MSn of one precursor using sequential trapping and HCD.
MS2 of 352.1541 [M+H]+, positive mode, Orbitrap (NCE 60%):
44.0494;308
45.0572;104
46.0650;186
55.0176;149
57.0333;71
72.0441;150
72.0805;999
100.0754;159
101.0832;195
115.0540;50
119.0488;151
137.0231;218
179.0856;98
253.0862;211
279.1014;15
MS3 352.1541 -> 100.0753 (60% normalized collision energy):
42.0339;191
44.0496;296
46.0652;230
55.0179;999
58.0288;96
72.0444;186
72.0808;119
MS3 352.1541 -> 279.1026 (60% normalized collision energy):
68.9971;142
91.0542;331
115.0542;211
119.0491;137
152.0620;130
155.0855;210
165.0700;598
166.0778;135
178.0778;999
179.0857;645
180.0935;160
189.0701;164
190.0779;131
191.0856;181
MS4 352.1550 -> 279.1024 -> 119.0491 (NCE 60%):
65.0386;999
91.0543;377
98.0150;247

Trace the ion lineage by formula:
C21H22NO4+ -(C16H12O3)-> C5H10NO+
C21H22NO4+ -(C3H7NO)-> C18H15O3+ -(C10H8O2)-> C8H7O+
Formula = C21H21NO4
Smiles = Cc1ccccc1-c1cc(=O)oc2cc(OC(C)C(=O)N(C)C)ccc12
Name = IMT1
